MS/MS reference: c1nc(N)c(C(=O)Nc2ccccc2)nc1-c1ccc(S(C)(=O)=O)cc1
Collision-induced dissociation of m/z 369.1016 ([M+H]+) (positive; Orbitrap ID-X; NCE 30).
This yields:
369.103, 12 <C18H17N4O3S+>
351.092, 7 <C18H15N4O2S+>
294.055, 23
266.060, 60
248.049, 100 <C11H10N3O2S+>
221.039, 3
170.071, 8 <C10H8N3+>
169.064, 16
164.131, 4
79.021, 9
